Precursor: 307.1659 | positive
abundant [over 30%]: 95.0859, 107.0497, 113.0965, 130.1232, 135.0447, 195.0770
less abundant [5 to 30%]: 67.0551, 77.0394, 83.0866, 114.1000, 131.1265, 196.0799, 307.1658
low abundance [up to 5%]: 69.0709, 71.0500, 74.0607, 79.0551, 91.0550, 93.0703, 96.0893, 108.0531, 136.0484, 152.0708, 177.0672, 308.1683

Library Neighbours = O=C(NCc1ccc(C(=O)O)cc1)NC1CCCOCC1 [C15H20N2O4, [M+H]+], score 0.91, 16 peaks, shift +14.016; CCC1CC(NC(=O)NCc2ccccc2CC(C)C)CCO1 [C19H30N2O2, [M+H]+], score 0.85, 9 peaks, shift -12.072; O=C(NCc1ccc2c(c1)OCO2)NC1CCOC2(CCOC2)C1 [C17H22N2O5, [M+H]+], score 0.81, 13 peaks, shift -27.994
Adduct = [M+H]+
Formula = C16H22N2O4
Fragments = 195.0770 C9H11N2O3+, 130.1232 C7H16NO+, 113.0965 C7H13O+
Rdbe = 7
Smiles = CCC1CC(NC(=O)NCc2ccc(C(=O)O)cc2)CCO1
Instrument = Bruker timsTOF Pro 2
Collision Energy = 20/40/60 eV combined
Ccs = 259.3
